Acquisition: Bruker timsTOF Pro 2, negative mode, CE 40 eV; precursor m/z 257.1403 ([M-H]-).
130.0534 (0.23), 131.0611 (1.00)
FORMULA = C14H18N4O
FRAGMENTS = 131.0611 C8H7N2-, 130.0534 C8H6N2-
SMILES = Cc1ccc2[nH]nc(C(=O)NC(CN)C3CC3)c2c1
NAME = N-(2-amino-1-cyclopropylethyl)-5-methyl-1H-indazole-3-carboxamide
